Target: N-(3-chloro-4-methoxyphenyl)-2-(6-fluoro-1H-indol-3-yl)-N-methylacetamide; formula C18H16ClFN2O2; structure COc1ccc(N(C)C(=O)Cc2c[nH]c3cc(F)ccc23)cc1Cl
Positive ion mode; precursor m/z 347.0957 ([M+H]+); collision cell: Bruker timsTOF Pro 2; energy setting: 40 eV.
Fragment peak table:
<peaks>
172.0529	4;
170.0374	19;
157.0297	7;
155.0143	3;
148.0568	100;
128.0506	2
</peaks>
CCS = 184.0
